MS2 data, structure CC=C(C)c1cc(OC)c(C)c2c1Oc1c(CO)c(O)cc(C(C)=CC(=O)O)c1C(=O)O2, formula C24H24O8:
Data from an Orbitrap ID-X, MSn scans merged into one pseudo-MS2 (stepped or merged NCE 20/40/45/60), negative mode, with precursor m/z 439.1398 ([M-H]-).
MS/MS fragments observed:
131.0502 9
146.0373 51
173.0606 6
174.0321 31
175.0399 37
251.0703 6
265.0858 5
282.1251 6
291.1015 10
294.0886 12
305.1169 10
306.0880 10
306.1246 22
307.0959 7
308.1041 6
318.1248 7
324.0984 55
339.1219 9
383.1114 6
439.1376 100
